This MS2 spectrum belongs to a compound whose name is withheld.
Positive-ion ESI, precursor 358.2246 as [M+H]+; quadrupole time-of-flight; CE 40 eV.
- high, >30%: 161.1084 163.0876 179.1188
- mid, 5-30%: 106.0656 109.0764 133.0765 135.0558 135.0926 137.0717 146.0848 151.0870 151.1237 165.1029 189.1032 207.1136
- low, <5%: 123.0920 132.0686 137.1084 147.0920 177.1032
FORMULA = C19H27N5O2
SMILES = CCn1cc(C(=O)N2CCC(n3cc(C)cn3)C2)c(C2CCOCC2)n1
